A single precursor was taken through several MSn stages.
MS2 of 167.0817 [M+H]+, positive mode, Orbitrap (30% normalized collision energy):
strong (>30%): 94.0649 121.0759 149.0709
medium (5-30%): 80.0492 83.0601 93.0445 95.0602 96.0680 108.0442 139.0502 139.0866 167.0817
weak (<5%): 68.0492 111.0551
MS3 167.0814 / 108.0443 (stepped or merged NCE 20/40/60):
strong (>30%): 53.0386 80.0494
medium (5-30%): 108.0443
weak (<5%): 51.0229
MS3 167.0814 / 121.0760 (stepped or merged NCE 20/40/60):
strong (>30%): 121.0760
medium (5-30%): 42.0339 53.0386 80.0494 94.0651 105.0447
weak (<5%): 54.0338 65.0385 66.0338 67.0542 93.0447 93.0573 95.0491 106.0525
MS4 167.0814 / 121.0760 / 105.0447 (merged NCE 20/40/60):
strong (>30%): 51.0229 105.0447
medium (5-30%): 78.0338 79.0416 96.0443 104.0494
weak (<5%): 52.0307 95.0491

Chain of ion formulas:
C8H11N2O2+, minus C2H5NO gives C6H6NO+
C8H11N2O2+, minus CH2O2 gives C7H9N2+, minus CH4 gives C6H5N2+
{"formula": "C8H10N2O2", "smiles": "Cn1cc(C(=O)O)c(C2CC2)n1"}
